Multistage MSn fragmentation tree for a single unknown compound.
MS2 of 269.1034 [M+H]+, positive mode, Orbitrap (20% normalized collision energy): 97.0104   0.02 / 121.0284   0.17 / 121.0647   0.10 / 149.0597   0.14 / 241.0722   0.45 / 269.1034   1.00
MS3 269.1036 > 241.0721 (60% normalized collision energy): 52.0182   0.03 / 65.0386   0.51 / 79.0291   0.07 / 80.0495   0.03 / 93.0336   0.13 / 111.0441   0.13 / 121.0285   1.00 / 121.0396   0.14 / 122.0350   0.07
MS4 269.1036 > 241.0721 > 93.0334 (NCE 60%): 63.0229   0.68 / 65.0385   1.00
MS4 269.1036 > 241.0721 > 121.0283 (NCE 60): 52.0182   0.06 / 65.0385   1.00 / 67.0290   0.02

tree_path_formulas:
C14H13N4O2+ -(C2H4)-> C12H9N4O2+ -(C6H4N4O)-> C6H5O+
Formula: C14H12N4O2
Smiles: CCOc1ccccc1-c1nc(-c2ccncn2)no1
